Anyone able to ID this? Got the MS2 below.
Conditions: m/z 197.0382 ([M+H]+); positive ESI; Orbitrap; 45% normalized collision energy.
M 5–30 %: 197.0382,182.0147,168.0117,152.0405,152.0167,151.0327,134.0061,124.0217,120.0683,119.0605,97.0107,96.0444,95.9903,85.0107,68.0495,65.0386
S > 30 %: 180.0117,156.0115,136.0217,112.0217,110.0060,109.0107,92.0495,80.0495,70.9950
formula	C8H8N2O2S
groups	carboxylic acid; thiophene; pyrazole
smiles	Cc1nn(C)c2sc(C(=O)O)cc12
